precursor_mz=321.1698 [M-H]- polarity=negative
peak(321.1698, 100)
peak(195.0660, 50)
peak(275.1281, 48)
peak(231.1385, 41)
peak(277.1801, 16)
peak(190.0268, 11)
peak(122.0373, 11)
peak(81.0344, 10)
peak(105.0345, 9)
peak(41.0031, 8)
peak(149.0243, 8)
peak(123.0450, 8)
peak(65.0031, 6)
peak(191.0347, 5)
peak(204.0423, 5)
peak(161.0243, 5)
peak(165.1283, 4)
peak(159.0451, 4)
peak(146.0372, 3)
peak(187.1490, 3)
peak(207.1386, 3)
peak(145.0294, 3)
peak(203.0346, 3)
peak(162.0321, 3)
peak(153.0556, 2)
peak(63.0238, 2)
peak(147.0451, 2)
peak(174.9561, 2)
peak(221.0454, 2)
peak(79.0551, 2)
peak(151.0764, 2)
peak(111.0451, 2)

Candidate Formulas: C12H27N4O4P (+0.3 ppm), C13H27ClN4O3 (-0.3 ppm), C18H26O5 (-2.9 ppm), C22H26S (+4.8 ppm); 10 CHNOPSFCl formulas within 5 ppm
Formula: C18H26O5
Fragments: 277.1801 C17H25O3-, 275.1281 C16H19O4-, 231.1385 C15H19O2-, 195.0660 C10H11O4-, 190.0268 C10H6O4-
Class: Organooxygen compounds / Carbonyl compounds
Smiles: CCCCCCCC(=O)c1c(O)cc(O)cc1CC(=O)OCC
Name: Cytosporone b
Instrument: Orbitrap ID-X, MSn scans merged into one pseudo-MS2
Collision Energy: NCE 20/30/40/60 merged
